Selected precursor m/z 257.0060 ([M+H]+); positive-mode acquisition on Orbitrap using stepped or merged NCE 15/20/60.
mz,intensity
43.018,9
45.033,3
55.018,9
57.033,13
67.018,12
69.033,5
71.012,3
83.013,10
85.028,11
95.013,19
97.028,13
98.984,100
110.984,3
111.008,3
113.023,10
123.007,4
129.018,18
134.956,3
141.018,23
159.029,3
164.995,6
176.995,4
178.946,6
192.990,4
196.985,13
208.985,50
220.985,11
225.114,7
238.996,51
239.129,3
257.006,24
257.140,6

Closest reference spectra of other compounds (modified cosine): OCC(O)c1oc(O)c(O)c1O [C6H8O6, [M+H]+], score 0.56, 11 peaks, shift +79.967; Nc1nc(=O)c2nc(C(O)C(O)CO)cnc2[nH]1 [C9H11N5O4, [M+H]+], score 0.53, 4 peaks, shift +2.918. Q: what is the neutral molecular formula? C6H9O9P. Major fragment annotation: 238.996 C6H8O8P+; 208.985 C5H6O7P+; 98.984 H4O4P+. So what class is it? Organoheterocyclic compounds > Dihydrofurans > Furanones. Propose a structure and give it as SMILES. O=C1OC(C(O)CO)C(O)=C1OP(=O)(O)O. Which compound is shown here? L-Ascorbic acid 2-phosphate.
